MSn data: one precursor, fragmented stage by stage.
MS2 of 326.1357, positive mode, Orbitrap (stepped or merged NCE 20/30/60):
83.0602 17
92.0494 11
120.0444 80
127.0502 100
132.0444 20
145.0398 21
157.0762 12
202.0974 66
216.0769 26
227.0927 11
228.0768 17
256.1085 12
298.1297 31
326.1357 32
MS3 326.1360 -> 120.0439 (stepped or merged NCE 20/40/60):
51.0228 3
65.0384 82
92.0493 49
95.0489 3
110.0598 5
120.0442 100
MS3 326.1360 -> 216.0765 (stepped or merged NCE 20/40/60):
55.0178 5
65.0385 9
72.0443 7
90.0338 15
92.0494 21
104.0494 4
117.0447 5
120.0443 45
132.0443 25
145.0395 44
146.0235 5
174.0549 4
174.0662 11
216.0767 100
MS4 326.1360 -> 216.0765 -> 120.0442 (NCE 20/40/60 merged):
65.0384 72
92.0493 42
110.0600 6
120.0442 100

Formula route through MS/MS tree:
C15H16N7O2+ -(C8H10N6O)-> C7H6NO+
C15H16N7O2+ -(C4H6N4)-> C11H10N3O2+ -(C4H4N2O)-> C7H6NO+
Question: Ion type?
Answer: [M+H]+
Question: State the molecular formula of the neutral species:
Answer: C15H15N7O2
Question: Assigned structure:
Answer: Cn1ccnc1C(=O)c1ccc(NC(=O)CCn2cnnn2)cc1
